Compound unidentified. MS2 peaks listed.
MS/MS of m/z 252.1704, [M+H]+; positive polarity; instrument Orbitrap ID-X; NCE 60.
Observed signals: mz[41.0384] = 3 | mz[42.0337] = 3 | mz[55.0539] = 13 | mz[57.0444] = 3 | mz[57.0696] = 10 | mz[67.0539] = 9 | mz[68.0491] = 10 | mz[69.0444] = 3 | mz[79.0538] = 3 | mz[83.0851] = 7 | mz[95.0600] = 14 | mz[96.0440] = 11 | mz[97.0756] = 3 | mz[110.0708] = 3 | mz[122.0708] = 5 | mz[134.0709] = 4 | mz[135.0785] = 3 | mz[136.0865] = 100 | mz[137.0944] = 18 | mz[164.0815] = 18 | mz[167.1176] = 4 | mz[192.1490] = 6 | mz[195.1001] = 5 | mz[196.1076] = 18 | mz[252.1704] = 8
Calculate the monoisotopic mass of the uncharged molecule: 251.1634
Elemental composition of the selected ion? C13H22N3O2+
Which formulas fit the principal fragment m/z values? 164.0815 C8H10N3O+, 137.0944 C7H11N3+, 136.0865 C7H10N3+
Which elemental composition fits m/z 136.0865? C7H10N3+
Which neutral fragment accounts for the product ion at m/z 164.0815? C5H12O
Which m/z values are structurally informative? 57.0696 = butyl cation
Deduce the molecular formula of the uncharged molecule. C13H21N3O2
What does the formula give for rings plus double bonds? 5
List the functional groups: ester; methoxy
Canonical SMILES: C(=O)(OC)C1CCc2nnc(CC(C)(C)C)n2C1
